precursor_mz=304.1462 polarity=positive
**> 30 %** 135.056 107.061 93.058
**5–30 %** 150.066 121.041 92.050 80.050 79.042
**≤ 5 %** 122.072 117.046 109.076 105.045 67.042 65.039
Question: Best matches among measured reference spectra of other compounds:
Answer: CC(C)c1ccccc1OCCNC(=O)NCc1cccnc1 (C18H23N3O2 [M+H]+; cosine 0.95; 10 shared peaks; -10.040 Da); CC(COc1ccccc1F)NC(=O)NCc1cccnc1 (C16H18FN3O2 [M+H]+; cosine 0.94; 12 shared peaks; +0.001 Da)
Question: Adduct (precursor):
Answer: [M+H]+
Question: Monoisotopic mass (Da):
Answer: 303.1383
Question: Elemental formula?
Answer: C16H18FN3O2
Question: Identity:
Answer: 1-[2-(3-fluorophenoxy)propyl]-3-[(pyridin-3-yl)methyl]urea
Question: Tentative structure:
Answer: CC(CNC(=O)NCc1cccnc1)Oc1cccc(F)c1
Question: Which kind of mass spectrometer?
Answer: Bruker timsTOF Pro 2
Question: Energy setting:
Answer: 60 eV
Question: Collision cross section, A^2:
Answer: 164.5
